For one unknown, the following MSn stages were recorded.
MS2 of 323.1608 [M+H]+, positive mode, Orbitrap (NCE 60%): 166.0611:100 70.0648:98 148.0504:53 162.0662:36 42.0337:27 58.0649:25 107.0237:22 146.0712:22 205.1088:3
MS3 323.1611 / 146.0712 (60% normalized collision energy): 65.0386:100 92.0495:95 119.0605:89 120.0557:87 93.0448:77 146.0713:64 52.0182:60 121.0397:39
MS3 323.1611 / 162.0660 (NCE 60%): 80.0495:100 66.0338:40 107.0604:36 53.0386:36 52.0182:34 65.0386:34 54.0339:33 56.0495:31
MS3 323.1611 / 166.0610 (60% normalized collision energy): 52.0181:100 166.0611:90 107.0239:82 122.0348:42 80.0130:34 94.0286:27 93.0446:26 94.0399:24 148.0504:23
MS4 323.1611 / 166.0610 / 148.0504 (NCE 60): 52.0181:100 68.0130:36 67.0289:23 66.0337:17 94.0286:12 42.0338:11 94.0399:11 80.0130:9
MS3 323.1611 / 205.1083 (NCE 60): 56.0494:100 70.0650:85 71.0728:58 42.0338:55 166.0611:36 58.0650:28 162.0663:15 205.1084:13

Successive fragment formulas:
C17H19N6O+, minus C9H11N3O gives C8H8N3+
Formula	C17H18N6O
Smiles	CN1CCN(c2ncncc2-c2nc(-c3ccccc3)no2)CC1
